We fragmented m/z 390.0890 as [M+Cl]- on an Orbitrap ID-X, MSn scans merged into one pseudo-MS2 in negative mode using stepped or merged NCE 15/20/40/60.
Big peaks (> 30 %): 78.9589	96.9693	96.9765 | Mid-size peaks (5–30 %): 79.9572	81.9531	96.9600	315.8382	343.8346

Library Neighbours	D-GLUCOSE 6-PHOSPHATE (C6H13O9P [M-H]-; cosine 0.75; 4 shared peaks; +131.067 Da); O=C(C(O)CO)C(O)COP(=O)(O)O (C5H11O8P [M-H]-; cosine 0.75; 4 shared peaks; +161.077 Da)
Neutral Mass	355.1200
Formula	C18H18ClN5O
